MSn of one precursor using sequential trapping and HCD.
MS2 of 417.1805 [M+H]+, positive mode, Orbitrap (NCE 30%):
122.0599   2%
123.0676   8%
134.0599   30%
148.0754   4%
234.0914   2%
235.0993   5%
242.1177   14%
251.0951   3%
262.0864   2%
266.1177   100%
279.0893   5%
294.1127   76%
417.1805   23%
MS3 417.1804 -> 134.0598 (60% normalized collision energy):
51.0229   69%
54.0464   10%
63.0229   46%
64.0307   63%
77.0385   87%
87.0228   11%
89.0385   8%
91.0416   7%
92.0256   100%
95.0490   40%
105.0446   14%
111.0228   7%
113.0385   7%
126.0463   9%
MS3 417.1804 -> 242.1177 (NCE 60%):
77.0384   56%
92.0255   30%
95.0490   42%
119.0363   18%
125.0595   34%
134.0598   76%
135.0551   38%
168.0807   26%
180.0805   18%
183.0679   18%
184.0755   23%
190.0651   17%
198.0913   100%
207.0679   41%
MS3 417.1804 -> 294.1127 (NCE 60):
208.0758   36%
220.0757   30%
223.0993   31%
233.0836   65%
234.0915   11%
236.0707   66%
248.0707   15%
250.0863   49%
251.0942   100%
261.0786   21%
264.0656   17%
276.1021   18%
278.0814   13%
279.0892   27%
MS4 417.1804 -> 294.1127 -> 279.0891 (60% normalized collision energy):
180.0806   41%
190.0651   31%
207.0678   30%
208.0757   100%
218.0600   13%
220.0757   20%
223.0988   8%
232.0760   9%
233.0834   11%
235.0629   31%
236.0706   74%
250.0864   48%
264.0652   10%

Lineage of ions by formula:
C25H25N2O4+ -(C17H17NO3)-> C8H8NO+
C25H25N2O4+ -(C10H9NO2)-> C15H16NO2+
C25H25N2O4+ -(C7H9NO)-> C18H16NO3+ -(CH3)-> C17H13NO3+
1. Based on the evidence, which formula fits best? C25H24N2O4
2. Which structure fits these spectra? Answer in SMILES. COc1ccc(NC2=CC(c3cccc(OC)c3)N(c3ccc(OC)cc3)C2=O)cc1
3. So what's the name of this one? 5-(3-methoxyphenyl)-1-(4-methoxyphenyl)-3-[(4-methoxyphenyl)amino]-1,5-dihydro-2H-pyrrol-2-one
